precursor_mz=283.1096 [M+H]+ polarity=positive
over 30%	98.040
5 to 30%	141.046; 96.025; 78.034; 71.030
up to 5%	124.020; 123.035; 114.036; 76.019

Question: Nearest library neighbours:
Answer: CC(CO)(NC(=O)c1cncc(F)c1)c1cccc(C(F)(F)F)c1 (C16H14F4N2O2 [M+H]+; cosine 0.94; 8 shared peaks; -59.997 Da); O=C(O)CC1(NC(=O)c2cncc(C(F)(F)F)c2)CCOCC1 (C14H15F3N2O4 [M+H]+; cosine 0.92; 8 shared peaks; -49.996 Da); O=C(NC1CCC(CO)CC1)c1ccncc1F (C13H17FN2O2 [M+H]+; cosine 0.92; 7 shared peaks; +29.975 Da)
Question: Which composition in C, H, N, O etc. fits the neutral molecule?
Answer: C13H15FN2O4
Question: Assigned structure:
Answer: O=C(O)CC1(NC(=O)c2cncc(F)c2)CCOCC1
Question: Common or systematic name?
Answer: 2-[4-(5-fluoropyridine-3-amido)oxan-4-yl]acetic acid
Question: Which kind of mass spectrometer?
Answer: Bruker timsTOF Pro 2
Question: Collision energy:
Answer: 60 eV
Question: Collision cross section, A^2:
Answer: 167.6
